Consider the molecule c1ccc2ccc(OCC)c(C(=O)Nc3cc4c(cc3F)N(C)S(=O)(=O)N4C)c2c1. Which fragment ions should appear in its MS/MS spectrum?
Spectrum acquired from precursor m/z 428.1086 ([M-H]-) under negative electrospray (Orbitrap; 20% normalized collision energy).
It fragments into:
strong (>30%): 364.1464
medium (5-30%): 344.1401 315.1009 314.0932 342.1241
weak (<5%): 336.1146 316.1088 344.0696
